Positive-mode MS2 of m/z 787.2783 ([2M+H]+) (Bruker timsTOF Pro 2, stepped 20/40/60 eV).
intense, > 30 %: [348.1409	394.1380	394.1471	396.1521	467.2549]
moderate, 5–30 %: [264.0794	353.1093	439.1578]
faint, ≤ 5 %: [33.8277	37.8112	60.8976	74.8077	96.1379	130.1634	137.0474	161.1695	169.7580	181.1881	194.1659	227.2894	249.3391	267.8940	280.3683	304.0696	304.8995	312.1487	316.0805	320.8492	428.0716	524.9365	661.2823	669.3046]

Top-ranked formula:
C18H23N3O5S
Which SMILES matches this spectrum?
CC(C)(C(=O)O)c1ccc(NS(=O)(=O)c2cnn(C3CCOCC3)c2)cc1
